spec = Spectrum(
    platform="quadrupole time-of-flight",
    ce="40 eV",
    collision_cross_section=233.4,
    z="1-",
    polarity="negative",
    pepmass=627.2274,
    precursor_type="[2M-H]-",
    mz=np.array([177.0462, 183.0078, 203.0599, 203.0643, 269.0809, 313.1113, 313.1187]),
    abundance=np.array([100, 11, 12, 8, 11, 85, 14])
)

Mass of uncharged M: 314.1179. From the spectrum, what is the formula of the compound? C16H15FN4O2. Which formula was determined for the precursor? C32H29F2N8O4-. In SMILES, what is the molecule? C1C(O)C(n2cccn2)C1NC(=O)c1cc2c(F)cccc2[nH]1.
